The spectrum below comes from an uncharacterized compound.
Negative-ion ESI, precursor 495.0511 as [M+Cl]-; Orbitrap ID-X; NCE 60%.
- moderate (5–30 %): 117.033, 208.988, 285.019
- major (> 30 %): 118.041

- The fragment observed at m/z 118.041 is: C6H4N3-
- Candidate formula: C21H15F3N4O3S
- From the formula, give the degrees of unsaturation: 15
- State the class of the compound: Trifluoromethylbenzenes
- Which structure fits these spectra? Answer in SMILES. O=C(NCc1ccc(S(=O)(=O)c2cccc(C(F)(F)F)c2)cc1)c1cnc2[nH]ncc2c1
